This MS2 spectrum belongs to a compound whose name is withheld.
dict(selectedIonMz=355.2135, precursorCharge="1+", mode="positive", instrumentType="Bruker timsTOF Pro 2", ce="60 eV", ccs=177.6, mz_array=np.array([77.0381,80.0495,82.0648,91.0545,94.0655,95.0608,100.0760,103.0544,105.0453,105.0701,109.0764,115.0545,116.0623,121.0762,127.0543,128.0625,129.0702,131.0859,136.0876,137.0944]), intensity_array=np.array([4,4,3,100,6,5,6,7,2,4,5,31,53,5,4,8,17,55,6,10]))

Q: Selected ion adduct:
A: [M+H]+
Q: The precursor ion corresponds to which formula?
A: C20H27N4O2+
Q: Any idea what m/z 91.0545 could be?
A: C7H7+
Q: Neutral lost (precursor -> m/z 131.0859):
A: C10H16N4O2
Q: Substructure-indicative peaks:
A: 100.0760 = methylene-morpholinium, 91.0545 = benzyl/tropylium
Q: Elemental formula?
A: C20H26N4O2
Q: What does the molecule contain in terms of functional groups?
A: urea; benzene ring; morpholine; pyrazole
Q: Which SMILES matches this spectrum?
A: Cn1cc(C2(C)CN(C(=O)NCc3ccc(C4CC4)cc3)CCO2)cn1
